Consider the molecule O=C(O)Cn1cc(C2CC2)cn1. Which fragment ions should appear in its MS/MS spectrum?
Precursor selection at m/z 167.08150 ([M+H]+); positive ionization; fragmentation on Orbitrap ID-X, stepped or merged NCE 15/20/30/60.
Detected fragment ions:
tall (over 30%): 167.08128, 121.07577. medium (5 to 30%): 94.06483, 93.05699, 67.05391, 65.03828, 41.03844. short (up to 5%): 95.04883.
